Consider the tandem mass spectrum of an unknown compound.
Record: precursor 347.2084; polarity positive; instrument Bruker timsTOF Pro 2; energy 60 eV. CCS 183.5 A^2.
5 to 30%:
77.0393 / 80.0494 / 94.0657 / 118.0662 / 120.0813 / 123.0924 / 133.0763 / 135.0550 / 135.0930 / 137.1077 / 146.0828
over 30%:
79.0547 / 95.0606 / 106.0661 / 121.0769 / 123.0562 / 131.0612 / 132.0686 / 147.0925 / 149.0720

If [M+H]+ is correct, the neutral compound is 347.2084 - 1.0073 = 346.2011 Da.
Taking C18H26N4O3 from the 28 candidates at 10 ppm (+1.8 ppm error, RDBE 8).
Main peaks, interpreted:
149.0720 C8H9N2O+, loss of C10H18N2O2
147.0925 C9H11N2+, loss of C9H16N2O3
132.0686 C8H8N2+, loss of C10H19N2O3
123.0562 C6H7N2O+, loss of C12H20N2O2
121.0769 C7H9N2+, loss of C11H18N2O3
106.0661 C7H8N+, loss of C11H19N3O3
95.0606 C5H7N2+, loss of C13H20N2O3
Fragments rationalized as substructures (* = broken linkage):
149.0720 *c1cn(*)nc1C1CCOCC1
Output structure CN1CC2C(CCCN2C(=O)c2cn(C)nc2C2CCOCC2)C1=O, formula C18H26N4O3.
